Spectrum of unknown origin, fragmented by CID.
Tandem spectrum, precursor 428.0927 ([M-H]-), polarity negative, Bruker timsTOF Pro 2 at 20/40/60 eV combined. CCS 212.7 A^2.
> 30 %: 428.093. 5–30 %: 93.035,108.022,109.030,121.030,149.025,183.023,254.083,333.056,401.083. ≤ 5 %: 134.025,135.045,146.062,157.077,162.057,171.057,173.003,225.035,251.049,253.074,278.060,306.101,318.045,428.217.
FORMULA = C20H19N3O6S
SMILES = Cc1noc(NS(=O)(=O)c2ccc(NC(=O)C3COc4ccccc4O3)cc2)c1C
NAME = N-{4-[(3,4-dimethyl-1,2-oxazol-5-yl)sulfamoyl]phenyl}-2,3-dihydro-1,4-benzodioxine-2-carboxamide
